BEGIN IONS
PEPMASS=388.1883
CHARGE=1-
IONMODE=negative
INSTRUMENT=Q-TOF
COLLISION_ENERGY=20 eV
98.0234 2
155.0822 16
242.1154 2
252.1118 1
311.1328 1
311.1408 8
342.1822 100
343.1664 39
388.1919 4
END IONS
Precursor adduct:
[M+HCOO]-
Possible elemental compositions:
C12H31ClN5O2P (-0.9 ppm), C10H27FN7O3P (+1.1 ppm), C14H28F3N3OS (-1.2 ppm), C19H25N3O3 (+1.5 ppm), C17H27F2N3S (+2.1 ppm); 39 CHNOPSFCl formulas within 10 ppm
Proposed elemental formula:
C19H25N3O3
Precursor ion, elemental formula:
C20H26N3O5-
Which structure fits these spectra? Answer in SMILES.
O=C(NCCCN1C(=O)CCC1=O)NC1CCCCc2ccccc21
